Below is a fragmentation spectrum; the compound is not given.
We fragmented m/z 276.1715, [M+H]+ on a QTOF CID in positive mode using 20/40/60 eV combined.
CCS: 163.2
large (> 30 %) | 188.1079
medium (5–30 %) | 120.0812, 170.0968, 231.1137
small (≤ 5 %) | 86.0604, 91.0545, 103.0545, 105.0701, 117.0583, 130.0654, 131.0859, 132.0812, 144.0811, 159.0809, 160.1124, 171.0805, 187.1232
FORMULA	C15H21N3O2
NAME	3,3-dimethyl-1-[2-(2-oxopyrrolidin-1-yl)-1-phenylethyl]urea
SMILES	CN(C)C(=O)NC(CN1CCCC1=O)c1ccccc1
